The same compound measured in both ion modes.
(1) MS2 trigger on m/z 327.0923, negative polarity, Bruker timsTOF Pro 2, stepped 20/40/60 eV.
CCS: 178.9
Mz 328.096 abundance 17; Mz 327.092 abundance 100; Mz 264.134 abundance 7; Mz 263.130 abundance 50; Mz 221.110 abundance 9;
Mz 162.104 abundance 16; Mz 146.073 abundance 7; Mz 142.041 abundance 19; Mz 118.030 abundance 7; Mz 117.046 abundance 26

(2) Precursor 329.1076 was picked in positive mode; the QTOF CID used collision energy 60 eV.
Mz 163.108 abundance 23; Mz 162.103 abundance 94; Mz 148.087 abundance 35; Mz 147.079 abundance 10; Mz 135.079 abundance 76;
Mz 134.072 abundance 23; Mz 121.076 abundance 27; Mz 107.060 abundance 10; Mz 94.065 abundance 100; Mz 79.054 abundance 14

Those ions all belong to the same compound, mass 328.0996 from 327.0923 as [M-H]-, 328.1003 from 329.1076 as [M+H]+.
FORMULA	C16H16N4O2S
FRAGMENTS	from the [M+H]+ precursor, 162.103 C9H12N3+; 148.087 C8H10N3+; 134.072 C7H8N3+; 121.076 C7H9N2+; 79.054 C6H7+
SMILES	Cc1nc(NS(=O)(=O)c2ccc(C#N)cc2)nc2c1CCCC2
